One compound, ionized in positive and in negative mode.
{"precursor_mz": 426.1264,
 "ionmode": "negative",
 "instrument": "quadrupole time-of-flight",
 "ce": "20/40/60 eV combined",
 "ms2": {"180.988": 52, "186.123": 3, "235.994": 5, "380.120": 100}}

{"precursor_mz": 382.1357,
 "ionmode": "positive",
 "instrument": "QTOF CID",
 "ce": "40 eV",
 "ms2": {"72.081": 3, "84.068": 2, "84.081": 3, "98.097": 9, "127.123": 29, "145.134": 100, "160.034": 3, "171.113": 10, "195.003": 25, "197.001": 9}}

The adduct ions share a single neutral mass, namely 381.1282 from 426.1264 as [M+HCOO]-, 381.1284 from 382.1357 as [M+H]+.
Question: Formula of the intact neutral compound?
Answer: C18H24ClN3O2S
Question: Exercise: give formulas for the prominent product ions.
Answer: from the [M+HCOO]- precursor, 380.120 C18H23ClN3O2S-, 235.994 C11H7ClNOS-, 180.988 C9H6ClS-
Question: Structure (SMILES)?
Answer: Cc1c(CNC(=O)N2CCN(CC(C)O)CC2)sc2ccc(Cl)cc12
